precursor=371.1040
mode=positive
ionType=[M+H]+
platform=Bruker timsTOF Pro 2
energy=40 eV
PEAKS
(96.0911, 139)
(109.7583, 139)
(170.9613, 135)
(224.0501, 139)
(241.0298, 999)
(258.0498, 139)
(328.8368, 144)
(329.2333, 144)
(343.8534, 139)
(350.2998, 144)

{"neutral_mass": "370.0963", "precursor_ion": "C17H18F3N2O2S+", "formula": "C17H17F3N2O2S", "groups": "amide, tertiary amine, benzene ring, morpholine, thiophene, trifluoromethyl", "smiles": "NC(=O)C1CN(Cc2ccc(-c3ccc(C(F)(F)F)cc3)s2)CCO1"}
